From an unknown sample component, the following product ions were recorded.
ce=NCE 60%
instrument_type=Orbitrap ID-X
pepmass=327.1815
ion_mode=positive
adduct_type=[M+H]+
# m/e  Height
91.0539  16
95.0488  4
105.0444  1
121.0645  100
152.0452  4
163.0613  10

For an [M+H]+ ion, the uncharged species has mass 327.1815 - 1.0073 = 326.1742 Da.
Against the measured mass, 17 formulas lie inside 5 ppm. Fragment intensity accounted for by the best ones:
C18H22N4O2 -0.2 ppm, 100%
C18H30OS2 +1.3 ppm, 96%
C15H23FN4O3 -3.7 ppm, 100%
C17H26O6 +3.9 ppm, 89%
C11H19FN10O +4.6 ppm, 97%
Rather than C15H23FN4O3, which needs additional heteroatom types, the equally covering C18H22N4O2 is selected (-0.2 ppm, RDBE 10).
Fragment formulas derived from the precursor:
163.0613 C7H7N4O+, loss of C11H16O
121.0645 C8H9O+, loss of C10H14N4O
95.0488 C6H7O+, loss of C12H16N4O
91.0539 C7H7+, loss of C11H16N4O2; benzyl/tropylium
The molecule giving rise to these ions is COc1cccc(Cn2nc(C)c3cnn(C(C)(C)C)c3c2=O)c1 (C18H22N4O2).
